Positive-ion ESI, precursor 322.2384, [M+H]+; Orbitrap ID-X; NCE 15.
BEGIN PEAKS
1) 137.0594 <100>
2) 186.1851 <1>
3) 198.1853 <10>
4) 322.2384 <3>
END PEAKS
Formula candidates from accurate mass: C12H31N7OS (+0.1 ppm), C19H31NO3 (+2.3 ppm), C14H32ClN5O (+4.9 ppm); 5 CHNOPSFCl formulas within 5 ppm. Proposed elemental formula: C19H31NO3. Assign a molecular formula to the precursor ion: C19H32NO3+. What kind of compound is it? Phenols. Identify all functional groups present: amide, phenol, methoxy, benzene ring, long alkyl chain. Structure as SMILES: COc1cc(CNC(=O)CCCCCCCC(C)C)ccc1O. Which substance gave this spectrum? homodihydrocapsaicin.
